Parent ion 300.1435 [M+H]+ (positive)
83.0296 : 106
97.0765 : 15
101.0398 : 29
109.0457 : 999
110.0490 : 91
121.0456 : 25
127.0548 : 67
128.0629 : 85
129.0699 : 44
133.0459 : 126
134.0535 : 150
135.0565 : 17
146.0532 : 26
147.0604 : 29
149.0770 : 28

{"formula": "C15H22FNO2S", "fragments": "134.0535 C9H7F+; 133.0459 C9H6F+; 109.0457 C7H6F+", "rdbe": "5", "groups": "sulfone, secondary amine, benzene ring, aryl fluoride", "smiles": "CCS(=O)(=O)CC(C)NC1CC(c2ccc(F)cc2)C1", "instrument": "Bruker timsTOF Pro 2", "collision_energy": "60 eV", "ccs": "172.0"}
